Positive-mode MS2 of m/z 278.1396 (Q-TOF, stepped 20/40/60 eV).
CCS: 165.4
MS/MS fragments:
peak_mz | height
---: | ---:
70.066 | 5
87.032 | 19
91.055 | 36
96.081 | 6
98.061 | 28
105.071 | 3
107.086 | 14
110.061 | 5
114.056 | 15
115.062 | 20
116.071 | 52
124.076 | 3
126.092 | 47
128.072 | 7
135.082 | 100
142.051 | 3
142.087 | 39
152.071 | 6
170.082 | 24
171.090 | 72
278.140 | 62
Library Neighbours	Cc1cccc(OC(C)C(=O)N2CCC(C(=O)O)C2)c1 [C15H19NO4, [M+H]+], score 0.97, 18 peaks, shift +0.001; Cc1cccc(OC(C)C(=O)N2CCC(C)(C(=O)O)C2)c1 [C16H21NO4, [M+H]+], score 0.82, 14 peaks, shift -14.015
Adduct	[M+H]+
Formula	C15H19NO4
Smiles	Cc1ccc(OC(C)C(=O)N2CCC(C(=O)O)C2)cc1
Name	1-[2-(4-methylphenoxy)propanoyl]pyrrolidine-3-carboxylic acid
